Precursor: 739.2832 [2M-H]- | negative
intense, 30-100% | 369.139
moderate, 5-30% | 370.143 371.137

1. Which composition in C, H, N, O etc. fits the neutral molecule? C18H24ClFN2O3
2. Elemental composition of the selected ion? C36H47Cl2F2N4O6-
3. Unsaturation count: 7
4. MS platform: Bruker timsTOF Pro 2
5. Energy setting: 20 eV
6. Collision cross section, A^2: 272.0
